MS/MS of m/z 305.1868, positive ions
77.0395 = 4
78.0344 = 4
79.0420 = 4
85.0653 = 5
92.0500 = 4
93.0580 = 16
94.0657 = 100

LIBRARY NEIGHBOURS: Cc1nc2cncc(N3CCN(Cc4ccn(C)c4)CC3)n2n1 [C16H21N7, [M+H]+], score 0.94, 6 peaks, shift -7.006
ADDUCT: [M+H]+
CANDIDATE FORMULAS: C17H24N2O3 (+2.7 ppm), C12H25ClN6O (+5.5 ppm), C12H24F4N2O2 (+7.0 ppm), C14H28N2O3S (-8.4 ppm); 16 CHNOPSFCl formulas within 10 ppm
FORMULA: C17H24N2O3
FRAGMENTS: 94.0657 C6H8N+; 93.0580 C6H7N+; 85.0653 C5H9O+
SMILES: CC1(C(=O)N2CCC(O)(Cc3ccncc3)CC2)CCOC1
INSTRUMENT: Bruker timsTOF Pro 2
COLLISION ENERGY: 60 eV
CCS: 176.5
